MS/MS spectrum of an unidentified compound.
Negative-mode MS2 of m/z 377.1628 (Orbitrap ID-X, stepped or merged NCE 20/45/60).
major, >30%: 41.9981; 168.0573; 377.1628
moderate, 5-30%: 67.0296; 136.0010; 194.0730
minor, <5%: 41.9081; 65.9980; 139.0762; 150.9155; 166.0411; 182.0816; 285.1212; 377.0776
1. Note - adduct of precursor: [M-H]-
2. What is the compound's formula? C18H23FN4O4
3. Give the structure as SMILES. Cc1nc(N2CCN(C(=O)c3ccc(COC(C)C)o3)CC2)[nH]c(=O)c1F
